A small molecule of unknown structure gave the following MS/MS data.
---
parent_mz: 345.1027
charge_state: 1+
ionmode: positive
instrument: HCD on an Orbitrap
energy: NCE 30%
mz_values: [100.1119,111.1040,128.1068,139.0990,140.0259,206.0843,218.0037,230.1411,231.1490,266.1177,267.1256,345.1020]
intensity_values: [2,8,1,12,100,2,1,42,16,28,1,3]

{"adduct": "[M+H]+", "fragments": "266.1177 C14H19ClN2O+; 231.1490 C14H19N2O+; 230.1411 C14H18N2O+; 140.0259 C7H7ClN+; 139.0990 C8H13NO+", "formula": "C15H21ClN2O3S", "groups": "amide, aniline nitrogen, sulfonamide, benzene ring, piperidine, aryl chloride", "smiles": "CC1CCN(C(=O)CN(c2ccccc2Cl)S(C)(=O)=O)CC1"}
